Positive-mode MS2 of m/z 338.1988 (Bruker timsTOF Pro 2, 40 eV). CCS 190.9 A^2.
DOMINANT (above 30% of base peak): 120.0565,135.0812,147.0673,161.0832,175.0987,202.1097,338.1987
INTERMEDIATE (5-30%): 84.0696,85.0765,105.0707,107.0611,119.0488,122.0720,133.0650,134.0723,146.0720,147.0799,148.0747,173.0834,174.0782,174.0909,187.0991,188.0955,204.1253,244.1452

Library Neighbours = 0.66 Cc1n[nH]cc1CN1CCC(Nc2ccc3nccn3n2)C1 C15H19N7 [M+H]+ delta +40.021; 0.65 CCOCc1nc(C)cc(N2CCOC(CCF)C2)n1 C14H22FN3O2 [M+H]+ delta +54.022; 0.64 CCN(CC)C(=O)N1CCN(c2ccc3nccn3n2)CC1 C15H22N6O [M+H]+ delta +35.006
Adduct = [M+H]+
Formula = C19H23N5O
Fragments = 175.0987 C9H11N4+, 135.0812 C9H11O+, 120.0565 C6H6N3+
Rdbe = 11
Smiles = c1cnc2ccc(N3CCN(C(C)c4cccc(OC)c4)CC3)nn12
Name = 1-{imidazo[1,2-b]pyridazin-6-yl}-4-[1-(3-methoxyphenyl)ethyl]piperazine
